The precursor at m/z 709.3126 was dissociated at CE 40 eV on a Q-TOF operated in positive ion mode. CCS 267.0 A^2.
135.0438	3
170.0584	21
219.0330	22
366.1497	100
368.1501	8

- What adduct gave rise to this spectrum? [2M+Na]+
- MolecularFormula: C20H25NO2S
- Major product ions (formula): 366.1497 C20H25NNaO2S+; 219.0330 C9H10NNaO2S+; 170.0584 C9H9NNaO+
- Best-matching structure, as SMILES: CC(C)(C)c1ccc(CS(=O)CCC(=O)Nc2ccccc2)cc1
